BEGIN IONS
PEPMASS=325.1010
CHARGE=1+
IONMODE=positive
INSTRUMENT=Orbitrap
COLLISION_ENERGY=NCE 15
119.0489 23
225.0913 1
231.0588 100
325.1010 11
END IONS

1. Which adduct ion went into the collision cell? [M+H]+
2. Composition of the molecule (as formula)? C18H16N2O2S
3. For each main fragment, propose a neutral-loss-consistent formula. 231.0588 C12H11N2OS+; 119.0489 C8H7O+
4. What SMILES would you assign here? Cc1ccc(C(=O)Nc2nc(COc3ccccc3)cs2)cc1
